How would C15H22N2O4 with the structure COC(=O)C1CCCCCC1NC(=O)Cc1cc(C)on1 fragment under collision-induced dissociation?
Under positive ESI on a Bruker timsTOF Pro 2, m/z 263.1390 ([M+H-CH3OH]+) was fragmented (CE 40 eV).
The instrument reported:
mz 67.055 intens 25.3 [C5H7+]
mz 77.039 intens 3.1 [C6H5+]
mz 91.055 intens 2.5 [C7H7+]
mz 93.071 intens 14.2 [C7H9+]
mz 95.086 intens 100.0 [C7H11+]
mz 96.045 intens 3.4 [C5H6NO+]
mz 123.056 intens 3.4 [C6H7N2O+]
mz 123.081 intens 18.7 [C8H11O+]
mz 124.041 intens 3.9 [C6H6NO2+]
mz 140.107 intens 2.2 [C8H14NO+]
Collision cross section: 158.9
